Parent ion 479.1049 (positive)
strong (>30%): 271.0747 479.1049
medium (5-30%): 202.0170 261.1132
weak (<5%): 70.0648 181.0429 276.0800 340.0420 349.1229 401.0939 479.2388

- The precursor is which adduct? [M+H]+
- What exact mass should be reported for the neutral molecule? 478.0981
- Which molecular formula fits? C20H22N4O6S2
- Fragment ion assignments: 271.0747 C11H15N2O4S+; 202.0170 C7H8NO4S+; 181.0429 C8H9N2OS+
- Does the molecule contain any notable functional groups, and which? ester, amide, methoxy, sulfonamide, benzene ring, pyrrolidine, thiazole
- Output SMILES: COC(=O)c1cc(S(=O)(=O)N2CCCC2C(=O)Nc2nc3ccc(OC)cc3s2)cn1C
- Which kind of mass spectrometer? Orbitrap ID-X
- CE: NCE 20%
